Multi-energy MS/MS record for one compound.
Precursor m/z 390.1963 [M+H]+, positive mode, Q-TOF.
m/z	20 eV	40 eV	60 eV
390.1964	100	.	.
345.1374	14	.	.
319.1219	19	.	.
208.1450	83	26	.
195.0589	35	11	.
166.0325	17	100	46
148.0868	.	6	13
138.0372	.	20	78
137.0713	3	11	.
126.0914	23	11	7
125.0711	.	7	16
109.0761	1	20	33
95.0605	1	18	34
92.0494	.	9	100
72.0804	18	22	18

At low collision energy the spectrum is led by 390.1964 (C19H28N5O2S+); at high energy, 92.0494 (C6H6N+) takes over.
Formula: C19H27N5O2S
Smiles: CCN1CCOC(CNC(=O)c2ncccc2CSC)C1c1cnn(C)c1
